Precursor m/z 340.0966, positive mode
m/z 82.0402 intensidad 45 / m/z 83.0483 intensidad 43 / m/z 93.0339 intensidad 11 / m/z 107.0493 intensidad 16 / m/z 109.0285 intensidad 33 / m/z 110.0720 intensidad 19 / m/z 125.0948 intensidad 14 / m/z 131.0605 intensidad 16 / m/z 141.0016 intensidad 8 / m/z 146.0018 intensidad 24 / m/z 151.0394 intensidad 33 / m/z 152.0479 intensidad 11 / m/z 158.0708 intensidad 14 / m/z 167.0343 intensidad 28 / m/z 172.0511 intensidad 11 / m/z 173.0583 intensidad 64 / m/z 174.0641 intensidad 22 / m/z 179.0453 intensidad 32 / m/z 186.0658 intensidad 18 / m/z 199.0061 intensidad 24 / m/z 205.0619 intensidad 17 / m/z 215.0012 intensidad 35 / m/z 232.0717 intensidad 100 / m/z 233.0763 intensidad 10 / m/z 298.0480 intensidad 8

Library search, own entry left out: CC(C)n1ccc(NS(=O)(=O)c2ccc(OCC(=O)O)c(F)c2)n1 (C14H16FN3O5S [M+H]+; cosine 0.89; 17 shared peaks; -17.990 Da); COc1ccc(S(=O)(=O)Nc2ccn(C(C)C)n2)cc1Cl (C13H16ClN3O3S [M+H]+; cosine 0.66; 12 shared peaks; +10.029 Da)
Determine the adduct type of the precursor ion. [M+H]+
exact_mass_neutral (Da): 339.0889
Proposed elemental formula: C14H17N3O5S
Deduce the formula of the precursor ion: C14H18N3O5S+
Structure, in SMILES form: O=C(O)COc1ccc(S(=O)(=O)Nc2ccn(C(C)C)n2)cc1
Which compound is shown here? 2-(4-{[1-(propan-2-yl)-1H-pyrazol-3-yl]sulfamoyl}phenoxy)acetic acid
Which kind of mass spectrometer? Bruker timsTOF Pro 2
Collision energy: 40 eV
Collision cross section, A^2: 244.6
